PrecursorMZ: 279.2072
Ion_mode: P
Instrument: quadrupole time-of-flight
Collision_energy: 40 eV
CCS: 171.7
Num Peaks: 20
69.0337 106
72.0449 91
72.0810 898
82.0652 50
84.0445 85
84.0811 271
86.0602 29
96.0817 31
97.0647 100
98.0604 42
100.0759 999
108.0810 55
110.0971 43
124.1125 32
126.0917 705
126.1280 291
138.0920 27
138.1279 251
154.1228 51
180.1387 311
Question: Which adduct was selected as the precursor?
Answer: [M+H]+
Question: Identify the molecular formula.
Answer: C16H26N2O2
Question: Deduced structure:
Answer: O=C(C1CN(C2CCOC2)C1)N(C1CCC1)C1CCC1
